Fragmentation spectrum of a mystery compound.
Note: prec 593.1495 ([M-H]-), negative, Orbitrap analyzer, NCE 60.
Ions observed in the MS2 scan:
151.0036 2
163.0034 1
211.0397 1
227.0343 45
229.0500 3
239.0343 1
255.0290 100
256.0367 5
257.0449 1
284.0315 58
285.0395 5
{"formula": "C27H30O15", "groups": "phenol, alcohol, glycoside, benzene ring", "smiles": "CC1OC(OC2C(Oc3c(-c4ccc(O)cc4)oc4cc(O)cc(O)c4c3=O)OC(CO)C(O)C2O)C(O)C(O)C1O", "name": "kaempferol 3-neohesperidoside"}
